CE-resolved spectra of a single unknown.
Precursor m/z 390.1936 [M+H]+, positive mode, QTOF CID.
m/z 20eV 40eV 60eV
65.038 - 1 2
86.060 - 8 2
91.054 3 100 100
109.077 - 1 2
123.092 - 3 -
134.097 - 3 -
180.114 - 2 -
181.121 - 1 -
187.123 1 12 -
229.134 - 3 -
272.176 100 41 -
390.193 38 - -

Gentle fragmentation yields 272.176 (C16H22N3O+) as the main ion, while stronger fragmentation makes 91.054 (C7H7+) the main ion.
1. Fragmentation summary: 272.176 C16H22N3O+; 187.123 C12H15N2+; 91.054 C7H7+
2. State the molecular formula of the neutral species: C22H23N5O2
3. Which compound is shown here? 5-[3-(1-benzyl-3,5-dimethyl-1H-pyrazol-4-yl)morpholine-4-carbonyl]-1H-pyrrole-2-carbonitrile
4. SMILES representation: Cc1nn(Cc2ccccc2)c(C)c1C1COCCN1C(=O)c1ccc(C#N)[nH]1
